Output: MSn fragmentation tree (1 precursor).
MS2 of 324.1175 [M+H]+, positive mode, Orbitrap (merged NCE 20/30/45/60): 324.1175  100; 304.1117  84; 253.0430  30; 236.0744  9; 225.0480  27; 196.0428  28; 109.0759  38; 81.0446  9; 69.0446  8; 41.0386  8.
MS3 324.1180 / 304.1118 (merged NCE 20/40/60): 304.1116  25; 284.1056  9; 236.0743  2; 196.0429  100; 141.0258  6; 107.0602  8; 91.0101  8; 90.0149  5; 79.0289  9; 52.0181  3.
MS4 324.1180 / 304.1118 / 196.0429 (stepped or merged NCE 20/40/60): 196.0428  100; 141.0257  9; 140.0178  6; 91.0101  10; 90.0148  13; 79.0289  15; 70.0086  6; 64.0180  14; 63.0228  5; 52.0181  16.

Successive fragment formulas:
C13H13F3N7+, minus FH gives C13H12F2N7+, minus C6H8N2 gives C7H4F2N5+
- Assigned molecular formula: C13H12F3N7
- Annotated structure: n1nc(C(F)(F)F)n2nc(N3CC(Cn4ccnc4)C3)ccc12
